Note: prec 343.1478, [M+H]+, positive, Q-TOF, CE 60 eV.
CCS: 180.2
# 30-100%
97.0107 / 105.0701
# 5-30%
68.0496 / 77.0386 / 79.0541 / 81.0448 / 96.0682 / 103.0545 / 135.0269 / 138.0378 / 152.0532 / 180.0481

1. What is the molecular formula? C19H22N2O2S
2. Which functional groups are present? amide; lactam; benzene ring; thiophene
3. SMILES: CC(C(=O)NC1CCC(=O)N(C)C1c1cccs1)c1ccccc1
